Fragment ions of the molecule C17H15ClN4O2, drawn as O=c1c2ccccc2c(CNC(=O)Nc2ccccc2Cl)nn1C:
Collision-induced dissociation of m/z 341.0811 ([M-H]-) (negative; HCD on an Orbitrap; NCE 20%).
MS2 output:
+++ (over 30%)	126.0108, 159.0555
++ (5 to 30%)	214.0612 [C11H8N3O2-], 341.0799 [C17H14ClN4O2-]
